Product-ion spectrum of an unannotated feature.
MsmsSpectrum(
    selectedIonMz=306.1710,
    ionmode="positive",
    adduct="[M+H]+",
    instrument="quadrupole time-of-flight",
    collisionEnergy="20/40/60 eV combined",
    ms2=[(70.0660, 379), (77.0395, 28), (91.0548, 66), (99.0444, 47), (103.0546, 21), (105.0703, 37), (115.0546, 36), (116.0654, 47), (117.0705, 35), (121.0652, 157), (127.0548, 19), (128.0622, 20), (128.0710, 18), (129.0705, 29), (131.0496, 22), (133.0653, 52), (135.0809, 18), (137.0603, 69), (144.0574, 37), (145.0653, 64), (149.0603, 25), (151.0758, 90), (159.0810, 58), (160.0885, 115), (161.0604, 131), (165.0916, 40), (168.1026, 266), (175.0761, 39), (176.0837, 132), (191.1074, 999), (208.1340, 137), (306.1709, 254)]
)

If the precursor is [M+H]+, then M = 306.1710 - 1.0073 = 305.1637 Da.
The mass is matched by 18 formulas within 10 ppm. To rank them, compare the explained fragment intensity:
C17H23NO4 +3.3 ppm, 86%
C10H20FN7O3 +8.4 ppm, 73%
C11H24N5O3P +6.7 ppm, 61%
C12H21F2N5O2 -8.5 ppm, 39%
Fragment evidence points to C17H23NO4; deviation +3.3 ppm, 7 rings plus double bonds.
Interpretation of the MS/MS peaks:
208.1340 C12H18NO2+, loss of C5H6O2
191.1074 C12H15O2+, loss of C5H9NO2
176.0837 C11H12O2+, loss of C6H12NO2
168.1026 C9H14NO2+, loss of C8H10O2
161.0604 C10H9O2+, loss of C7H15NO2
160.0885 C11H12O+, loss of C6H12NO3
151.0758 C9H11O2+, loss of C8H13NO2
121.0652 C8H9O+, loss of C9H15NO3
70.0660 C4H8N+, loss of C13H16O4; pyrrolinium (proline/pyrrolidine immonium)
Fragment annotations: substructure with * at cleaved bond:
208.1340 *N1CCCC1c1ccc(OC)cc1OC
191.1074 *CCCC(*)c1ccc(OC)cc1OC
176.0837 *CCC(*)c1ccc(OC)cc1OC
168.1026 *C1CCCN1C(=O)C1CCOC1
Spectrum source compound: COc1ccc(C2CCCN2C(=O)C2CCOC2)c(OC)c1, C17H23NO4.
